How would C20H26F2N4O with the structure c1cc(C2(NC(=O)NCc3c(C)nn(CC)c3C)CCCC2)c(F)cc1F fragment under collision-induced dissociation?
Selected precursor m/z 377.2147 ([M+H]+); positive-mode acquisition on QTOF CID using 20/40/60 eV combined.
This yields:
-----
97.0767 <4> (C5H9N2+),
109.0767 <31>,
125.1080 <42> (C7H13N2+),
127.0361 <12> (C7H5F2+),
137.1080 <73>,
152.0828 <3> (C7H10N3O+),
180.1140 <47> (C9H14N3O+),
181.0838 <4> (C11H11F2+),
377.2156 <100> (C20H27F2N4O+)
-----
